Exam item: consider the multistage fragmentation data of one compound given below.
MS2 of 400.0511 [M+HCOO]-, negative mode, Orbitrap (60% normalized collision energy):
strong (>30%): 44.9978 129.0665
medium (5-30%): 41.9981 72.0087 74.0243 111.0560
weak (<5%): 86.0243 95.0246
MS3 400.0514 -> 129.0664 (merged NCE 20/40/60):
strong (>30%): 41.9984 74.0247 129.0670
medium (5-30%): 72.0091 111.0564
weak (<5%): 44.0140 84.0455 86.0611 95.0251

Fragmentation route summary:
C15H19BrN3O5- -(C10H10BrNO3)-> C5H9N2O2-
1. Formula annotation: C14H18BrN3O3
2. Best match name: N4-[(1R)-1-(4-bromophenyl)ethyl]morpholine-2,4-dicarboxamide
3. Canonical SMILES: c1cc(Br)ccc1C(C)NC(=O)N1CCOC(C(N)=O)C1
